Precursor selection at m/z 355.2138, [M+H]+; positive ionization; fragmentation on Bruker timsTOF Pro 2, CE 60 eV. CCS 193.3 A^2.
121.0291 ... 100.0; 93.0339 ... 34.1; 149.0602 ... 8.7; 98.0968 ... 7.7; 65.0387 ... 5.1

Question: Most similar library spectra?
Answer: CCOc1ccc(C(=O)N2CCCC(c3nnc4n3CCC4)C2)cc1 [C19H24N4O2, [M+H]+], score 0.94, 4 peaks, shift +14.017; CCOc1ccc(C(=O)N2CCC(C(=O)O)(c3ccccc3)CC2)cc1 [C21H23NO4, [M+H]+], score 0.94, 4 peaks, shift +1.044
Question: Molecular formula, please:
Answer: C20H26N4O2
Question: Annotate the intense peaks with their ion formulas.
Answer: 149.0602 C9H9O2+, 121.0291 C7H5O2+, 98.0968 C6H12N+, 93.0339 C6H5O+, 65.0387 C5H5+
Question: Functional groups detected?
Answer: amide, secondary amine, benzene ring, pyrimidine
Question: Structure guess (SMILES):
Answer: N(Cc1cncnc1)(C(=O)c1ccc(OCC)cc1)C1CCCNCC1
Question: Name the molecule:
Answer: N-(azepan-4-yl)-4-ethoxy-N-[(pyrimidin-5-yl)methyl]benzamide
